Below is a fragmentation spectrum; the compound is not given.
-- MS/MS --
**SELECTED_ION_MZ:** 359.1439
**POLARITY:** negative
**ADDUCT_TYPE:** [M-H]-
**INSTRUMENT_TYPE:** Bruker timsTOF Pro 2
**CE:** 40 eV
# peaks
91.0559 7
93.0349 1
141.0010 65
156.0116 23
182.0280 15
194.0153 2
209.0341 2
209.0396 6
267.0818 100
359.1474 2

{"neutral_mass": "360.1508", "precursor_ion": "C19H23N2O3S-", "fragments": "267.0818 C12H15N2O3S-, 182.0280 C8H8NO2S-, 156.0116 C6H6NO2S-, 141.0010 C6H5O2S-, 91.0559 C7H7-", "neutral_losses": "C7H8 (toluene) to 267.0818", "formula": "C19H24N2O3S", "rdbe": "9", "groups": "tertiary amine, sulfonamide, benzene ring, morpholine", "smiles": "O=S(=O)(NC(Cc1ccccc1)CN1CCOCC1)c1ccccc1"}
